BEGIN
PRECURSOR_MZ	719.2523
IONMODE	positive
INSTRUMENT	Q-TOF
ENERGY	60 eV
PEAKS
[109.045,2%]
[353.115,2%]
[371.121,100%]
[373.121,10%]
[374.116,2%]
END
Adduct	[2M+Na]+
Formula	C18H21FN2O2S
Precursor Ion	C36H42F2N4NaO4S2+
Rdbe	9
